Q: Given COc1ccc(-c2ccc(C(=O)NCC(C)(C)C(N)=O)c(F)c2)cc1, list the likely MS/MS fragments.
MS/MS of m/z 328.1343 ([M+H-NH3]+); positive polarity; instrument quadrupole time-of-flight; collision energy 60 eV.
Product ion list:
158.053 100 C11H7F+
186.048 87 C12H7FO+
170.053 43 C12H7F+
157.045 23 C11H6F+
201.071 23 C13H10FO+
229.067 21 C14H10FO2+
214.043 12 C13H7FO2+
200.063 7 C13H9FO+
152.062 5 C12H8+
138.047 5
169.045 4 C12H6F+
153.069 3 C12H9+
151.055 3 C12H7+
185.041 3 C12H6FO+
